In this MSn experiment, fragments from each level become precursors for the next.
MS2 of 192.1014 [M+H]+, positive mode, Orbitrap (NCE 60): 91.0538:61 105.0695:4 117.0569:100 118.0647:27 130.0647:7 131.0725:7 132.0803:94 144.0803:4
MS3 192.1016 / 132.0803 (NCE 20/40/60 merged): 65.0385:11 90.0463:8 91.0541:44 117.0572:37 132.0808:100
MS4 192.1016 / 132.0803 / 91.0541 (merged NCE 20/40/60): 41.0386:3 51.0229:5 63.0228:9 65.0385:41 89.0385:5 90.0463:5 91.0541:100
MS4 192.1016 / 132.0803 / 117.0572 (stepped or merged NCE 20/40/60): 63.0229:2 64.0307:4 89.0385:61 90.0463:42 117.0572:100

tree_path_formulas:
C11H14NO2+, minus C2H4O2 gives C9H10N+, minus C2H3N gives C7H7+
C11H14NO2+, minus C2H4O2 gives C9H10N+, minus CH3 gives C8H7N+
Which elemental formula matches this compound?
C11H13NO2
In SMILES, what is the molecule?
O=C(O)CC1CN(C)c2ccccc21
